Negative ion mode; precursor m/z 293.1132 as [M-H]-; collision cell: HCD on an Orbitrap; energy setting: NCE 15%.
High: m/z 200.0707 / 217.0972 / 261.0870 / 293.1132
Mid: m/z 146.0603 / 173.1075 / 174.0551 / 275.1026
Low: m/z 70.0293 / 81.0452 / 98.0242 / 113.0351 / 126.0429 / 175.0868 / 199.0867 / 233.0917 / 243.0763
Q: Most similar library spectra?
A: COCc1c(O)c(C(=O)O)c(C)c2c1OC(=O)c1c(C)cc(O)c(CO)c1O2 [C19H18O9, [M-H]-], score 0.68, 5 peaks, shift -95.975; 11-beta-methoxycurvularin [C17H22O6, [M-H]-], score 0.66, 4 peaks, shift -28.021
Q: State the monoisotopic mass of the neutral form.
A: 294.1216
Q: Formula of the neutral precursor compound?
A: C14H18N2O5
Q: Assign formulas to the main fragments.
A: 275.1026 C14H15N2O4-, 261.0870 C13H13N2O4-, 217.0972 C12H13N2O2-, 200.0707 C12H10NO2-, 146.0603 C9H8NO-
Q: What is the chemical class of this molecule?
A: Amino acids, peptides, and analogues
Q: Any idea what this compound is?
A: aspartame
Q: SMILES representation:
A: COC(=O)C(Cc1ccccc1)NC(=O)C(N)CC(=O)O
